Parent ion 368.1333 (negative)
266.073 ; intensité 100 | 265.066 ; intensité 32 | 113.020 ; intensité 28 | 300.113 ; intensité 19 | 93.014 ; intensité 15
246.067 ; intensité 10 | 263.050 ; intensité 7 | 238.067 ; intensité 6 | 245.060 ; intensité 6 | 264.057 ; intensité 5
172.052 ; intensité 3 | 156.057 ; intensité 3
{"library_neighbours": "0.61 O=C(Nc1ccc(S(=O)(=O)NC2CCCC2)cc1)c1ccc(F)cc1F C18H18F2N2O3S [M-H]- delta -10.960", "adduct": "[M-H]-", "formula": "C19H17F2N5O", "fragments": "156.057 C9H6N3-; 113.020 C6H3F2-; 93.014 C6H2F-", "rdbe": "13", "groups": "amide, benzene ring, aryl fluoride", "smiles": "O=C(Nc1c(C)cccc1-c1nnnn1C1CC1C)c1cc(F)ccc1F", "instrument": "Bruker timsTOF Pro 2", "collision_energy": "40 eV", "ccs": "191.8"}
